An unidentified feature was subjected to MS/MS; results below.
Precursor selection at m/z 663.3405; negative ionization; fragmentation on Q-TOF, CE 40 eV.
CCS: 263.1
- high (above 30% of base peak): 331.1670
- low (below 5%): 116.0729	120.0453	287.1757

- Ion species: [2M-H]-
- Determine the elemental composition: C18H24N2O4
- Annotated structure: CC(C)C(NC(=O)C1CCN(C(=O)c2ccccc2)CC1)C(=O)O
- State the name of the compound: (2R)-2-[(1-benzoylpiperidin-4-yl)formamido]-3-methylbutanoic acid
